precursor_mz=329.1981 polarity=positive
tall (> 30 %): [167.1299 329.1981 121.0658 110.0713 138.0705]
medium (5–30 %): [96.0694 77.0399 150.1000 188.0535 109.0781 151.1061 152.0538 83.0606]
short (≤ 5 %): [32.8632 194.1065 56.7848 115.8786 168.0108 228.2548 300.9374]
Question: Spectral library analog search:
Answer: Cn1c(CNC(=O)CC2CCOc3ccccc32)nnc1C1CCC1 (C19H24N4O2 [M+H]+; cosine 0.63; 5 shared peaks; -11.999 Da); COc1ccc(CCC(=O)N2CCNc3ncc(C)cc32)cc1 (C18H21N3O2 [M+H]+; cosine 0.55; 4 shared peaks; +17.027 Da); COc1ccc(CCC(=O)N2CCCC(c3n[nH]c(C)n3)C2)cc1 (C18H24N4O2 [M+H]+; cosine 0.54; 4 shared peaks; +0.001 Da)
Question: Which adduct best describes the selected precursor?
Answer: [M+H]+
Question: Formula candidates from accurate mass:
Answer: C11H24N10S (+0.6 ppm), C18H24N4O2 (+2.7 ppm), C18H32OS2 (+4.2 ppm), C10H29ClN8S (-4.9 ppm); 29 CHNOPSFCl formulas within 10 ppm
Question: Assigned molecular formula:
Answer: C18H24N4O2
Question: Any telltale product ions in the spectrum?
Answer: 121.0658 = methoxybenzyl, 77.0399 = phenyl
Question: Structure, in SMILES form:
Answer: C(CC(=O)N1CCN(c2cnn(C)c2)CC1)c1ccc(OC)cc1
Question: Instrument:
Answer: Bruker timsTOF Pro 2
Question: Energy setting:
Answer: 20/40/60 eV combined
Question: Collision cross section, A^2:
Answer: 171.8
